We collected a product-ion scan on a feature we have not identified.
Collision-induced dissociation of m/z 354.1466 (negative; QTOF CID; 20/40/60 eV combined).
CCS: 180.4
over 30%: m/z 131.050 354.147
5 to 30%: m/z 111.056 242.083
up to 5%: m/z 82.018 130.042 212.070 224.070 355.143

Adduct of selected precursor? [M-H]-
What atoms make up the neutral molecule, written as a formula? C19H21N3O4
Deduced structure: CCn1cc(OC2COCC2NC(=O)c2c(C)oc3ccccc23)cn1
